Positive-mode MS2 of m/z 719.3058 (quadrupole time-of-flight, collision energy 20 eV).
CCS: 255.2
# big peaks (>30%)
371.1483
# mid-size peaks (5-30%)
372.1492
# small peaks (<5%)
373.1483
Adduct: [2M+Na]+
Formula: C20H20N4O2
Fragments: 371.1483 C20H20N4NaO2+
